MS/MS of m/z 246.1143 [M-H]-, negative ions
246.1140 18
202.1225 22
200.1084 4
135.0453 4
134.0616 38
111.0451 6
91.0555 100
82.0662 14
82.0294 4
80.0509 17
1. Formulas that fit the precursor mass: C14H17NO3 (+3.0 ppm), C9H18ClN5O (+6.4 ppm), C8H18N5O2P (+7.1 ppm), C7H14FN7O2 (+9.2 ppm); 9 CHNOPSFCl formulas within 10 ppm
2. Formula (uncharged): C14H17NO3
3. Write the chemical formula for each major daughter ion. 202.1225 C13H16NO-; 134.0616 C8H8NO-; 91.0555 C7H7-
4. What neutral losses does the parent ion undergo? CO2 (carbon dioxide) to 202.1225
5. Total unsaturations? 7
6. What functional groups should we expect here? carboxylic acid, amide, benzene ring
7. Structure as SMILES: Cc1ccc(C(=O)NC2CCC(C(=O)O)C2)cc1
8. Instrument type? Bruker timsTOF Pro 2
9. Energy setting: 40 eV
